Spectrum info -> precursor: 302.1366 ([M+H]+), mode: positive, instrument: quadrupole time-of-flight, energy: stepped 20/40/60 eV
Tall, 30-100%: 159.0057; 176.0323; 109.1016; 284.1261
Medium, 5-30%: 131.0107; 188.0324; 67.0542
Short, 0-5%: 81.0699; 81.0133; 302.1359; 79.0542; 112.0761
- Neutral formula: C15H18F3NO2
- Peak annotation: 284.1261 C15H17F3NO+; 188.0324 C8H5F3NO+; 176.0323 C7H5F3NO+; 159.0057 C7H2F3O+; 131.0107 C6H2F3+; 109.1016 C8H13+; 81.0699 C6H9+; 67.0542 C5H7+
- Structure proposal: CC1(CNC(=O)c2c(F)cc(F)cc2F)CCCCC1O
